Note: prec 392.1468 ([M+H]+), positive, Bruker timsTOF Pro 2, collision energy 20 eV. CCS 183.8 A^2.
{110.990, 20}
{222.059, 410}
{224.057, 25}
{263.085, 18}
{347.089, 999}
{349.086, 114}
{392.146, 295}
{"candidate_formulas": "C19H22F5NS (+0.5 ppm), C19H25N3O2S2 (+1.8 ppm), C15H23ClFN5O4 (-7.0 ppm), C14H23ClFN7OS (+9.7 ppm); 120 CHNOPSFCl formulas within 10 ppm", "formula": "C19H25N3O2S2", "rdbe": "9", "smiles": "CN(C)C(CNC(=O)C1CCCN(C(=O)c2cccs2)C1)c1cccs1"}
